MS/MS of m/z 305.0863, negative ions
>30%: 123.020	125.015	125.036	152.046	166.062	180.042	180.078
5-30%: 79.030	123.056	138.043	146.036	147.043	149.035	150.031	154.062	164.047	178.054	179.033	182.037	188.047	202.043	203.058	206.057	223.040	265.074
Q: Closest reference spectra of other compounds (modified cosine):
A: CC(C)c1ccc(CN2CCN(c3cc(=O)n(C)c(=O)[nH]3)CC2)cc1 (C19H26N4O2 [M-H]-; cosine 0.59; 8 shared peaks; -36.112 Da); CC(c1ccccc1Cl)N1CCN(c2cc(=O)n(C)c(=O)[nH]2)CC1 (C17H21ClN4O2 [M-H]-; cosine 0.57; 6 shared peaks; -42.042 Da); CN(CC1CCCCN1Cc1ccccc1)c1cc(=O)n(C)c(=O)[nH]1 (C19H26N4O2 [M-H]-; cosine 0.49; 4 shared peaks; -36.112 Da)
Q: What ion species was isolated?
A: [M-H]-
Q: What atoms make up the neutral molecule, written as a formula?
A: C11H13F3N4O3
Q: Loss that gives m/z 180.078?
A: C3H2F3NO
Q: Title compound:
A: 3-methyl-6-[3-oxo-4-(2,2,2-trifluoroethyl)piperazin-1-yl]-1,2,3,4-tetrahydropyrimidine-2,4-dione
Q: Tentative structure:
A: Cn1c(=O)cc(N2CCN(CC(F)(F)F)C(=O)C2)[nH]c1=O
Q: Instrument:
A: Bruker timsTOF Pro 2
Q: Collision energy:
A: 40 eV
Q: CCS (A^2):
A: 165.6
